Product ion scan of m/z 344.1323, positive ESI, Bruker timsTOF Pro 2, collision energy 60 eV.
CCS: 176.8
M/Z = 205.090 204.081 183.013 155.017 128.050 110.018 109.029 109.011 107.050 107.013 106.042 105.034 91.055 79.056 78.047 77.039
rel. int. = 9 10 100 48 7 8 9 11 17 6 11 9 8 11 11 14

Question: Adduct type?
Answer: [M+H]+
Question: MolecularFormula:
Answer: C19H21NO3S
Question: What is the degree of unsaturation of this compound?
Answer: 10
Question: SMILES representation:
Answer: CC1CCCN(C(=O)c2cccc(S(C)(=O)=O)c2)c2ccccc21
